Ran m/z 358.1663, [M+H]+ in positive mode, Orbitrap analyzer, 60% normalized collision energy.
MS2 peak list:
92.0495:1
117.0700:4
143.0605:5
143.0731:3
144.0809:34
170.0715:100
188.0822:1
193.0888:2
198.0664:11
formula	C21H19N5O
smiles	O=C(NCCc1c[nH]c2ccccc12)c1cccc(Nc2ncccn2)c1
